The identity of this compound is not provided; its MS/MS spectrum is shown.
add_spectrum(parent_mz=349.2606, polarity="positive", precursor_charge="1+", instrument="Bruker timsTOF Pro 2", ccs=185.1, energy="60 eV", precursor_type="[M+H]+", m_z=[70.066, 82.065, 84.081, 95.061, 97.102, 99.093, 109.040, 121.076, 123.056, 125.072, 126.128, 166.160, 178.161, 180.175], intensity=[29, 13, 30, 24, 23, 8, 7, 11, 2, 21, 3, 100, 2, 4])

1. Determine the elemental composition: C19H32N4O2
2. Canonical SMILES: O(C)C(C(=O)NCC1CCCN1CC1CCCCC1)c1cnn(C)c1
3. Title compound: N-{[1-(cyclohexylmethyl)pyrrolidin-2-yl]methyl}-2-methoxy-2-(1-methyl-1H-pyrazol-4-yl)acetamide
